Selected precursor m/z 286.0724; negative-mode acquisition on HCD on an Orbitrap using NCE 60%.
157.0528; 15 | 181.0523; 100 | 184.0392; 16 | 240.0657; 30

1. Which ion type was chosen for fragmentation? [M+HCOO]-
2. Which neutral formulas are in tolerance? C14H11NO3 (+1.3 ppm), C9H14F3NOS (-2.6 ppm), C11H12FNO4 (-3.5 ppm), C9H12ClN5O (+4.8 ppm); 10 CHNOPSFCl formulas within 5 ppm
3. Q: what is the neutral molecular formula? C14H11NO3
4. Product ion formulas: 240.0657 C14H10NO3-
5. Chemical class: Organoheterocyclic compounds > Indoles and derivatives
6. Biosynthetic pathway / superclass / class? Alkaloids / Tryptophan alkaloids
7. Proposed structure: COC(=O)c1cc(O)c2[nH]c3ccccc3c2c1
8. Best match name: Clausine E
